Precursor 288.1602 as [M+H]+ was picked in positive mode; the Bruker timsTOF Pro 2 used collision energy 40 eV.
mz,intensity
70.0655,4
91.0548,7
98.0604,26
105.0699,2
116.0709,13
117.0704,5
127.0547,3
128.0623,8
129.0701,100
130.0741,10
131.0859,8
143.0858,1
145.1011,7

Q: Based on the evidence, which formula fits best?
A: C17H21NO3
Q: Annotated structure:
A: C1C(C(=O)O)CCN1C(=O)CC1CCc2ccccc2C1
Q: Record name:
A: 1-[2-(1,2,3,4-tetrahydronaphthalen-2-yl)acetyl]pyrrolidine-3-carboxylic acid
